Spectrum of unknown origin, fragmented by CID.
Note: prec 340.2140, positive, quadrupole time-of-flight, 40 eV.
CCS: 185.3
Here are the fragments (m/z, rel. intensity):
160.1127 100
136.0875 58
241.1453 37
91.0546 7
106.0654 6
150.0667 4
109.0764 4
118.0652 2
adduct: [M+H]+
neutral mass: 339.2059
formula: C19H25N5O
rdbe: 10
groups: amide, secondary amine, benzene ring, pyrrolidine
smiles: C1CCCN1C(=O)C(NC1CCc2nc(C)nn2C1)c1ccccc1
